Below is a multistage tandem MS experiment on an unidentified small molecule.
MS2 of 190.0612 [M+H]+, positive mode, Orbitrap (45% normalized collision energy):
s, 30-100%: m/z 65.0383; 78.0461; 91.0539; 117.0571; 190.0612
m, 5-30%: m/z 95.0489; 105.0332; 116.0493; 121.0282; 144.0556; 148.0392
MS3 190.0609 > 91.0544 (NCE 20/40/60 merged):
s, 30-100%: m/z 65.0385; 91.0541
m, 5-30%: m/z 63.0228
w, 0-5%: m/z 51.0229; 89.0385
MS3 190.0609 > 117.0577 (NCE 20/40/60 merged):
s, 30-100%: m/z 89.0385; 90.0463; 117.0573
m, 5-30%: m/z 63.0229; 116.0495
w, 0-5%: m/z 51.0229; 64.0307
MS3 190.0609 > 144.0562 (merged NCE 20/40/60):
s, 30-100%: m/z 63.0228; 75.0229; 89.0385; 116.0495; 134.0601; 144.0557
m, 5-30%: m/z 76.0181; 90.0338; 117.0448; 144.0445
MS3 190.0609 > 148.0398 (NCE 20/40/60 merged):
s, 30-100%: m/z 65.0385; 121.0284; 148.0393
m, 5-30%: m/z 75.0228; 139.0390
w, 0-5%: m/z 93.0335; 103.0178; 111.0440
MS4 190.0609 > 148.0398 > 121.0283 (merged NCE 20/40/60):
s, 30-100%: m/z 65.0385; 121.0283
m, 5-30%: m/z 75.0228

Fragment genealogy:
C9H8N3O2+ -(CH2O2)-> C8H6N3+
C9H8N3O2+ -(CH2N2)-> C8H6NO2+ -(CHN)-> C7H5O2+
FORMULA: C9H7N3O2
SMILES: n1nccn1-c1cccc(C(=O)O)c1
